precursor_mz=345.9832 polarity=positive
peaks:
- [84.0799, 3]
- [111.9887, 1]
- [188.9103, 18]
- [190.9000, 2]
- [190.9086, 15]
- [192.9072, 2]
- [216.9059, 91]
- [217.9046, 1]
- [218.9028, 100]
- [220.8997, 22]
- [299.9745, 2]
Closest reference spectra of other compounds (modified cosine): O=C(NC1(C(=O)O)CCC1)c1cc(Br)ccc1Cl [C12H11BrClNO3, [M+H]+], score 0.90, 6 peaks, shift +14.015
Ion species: [M+H]+
Neutral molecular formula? C13H13BrClNO3
Give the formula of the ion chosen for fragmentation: C13H14BrClNO3+
Annotate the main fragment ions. 216.9059 C7H3BrClO+; 188.9103 C6H3BrCl+; 84.0799 C5H10N+
What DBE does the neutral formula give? 7
Which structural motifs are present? carboxylic acid; amide; benzene ring; pyrrolidine; aryl chloride; aryl bromide
Propose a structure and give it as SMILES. OC(=O)C1(C)CCN(C(=O)c2cc(Cl)ccc2Br)C1
Instrument: Bruker timsTOF Pro 2
Collision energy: 40 eV
CCS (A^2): 164.1
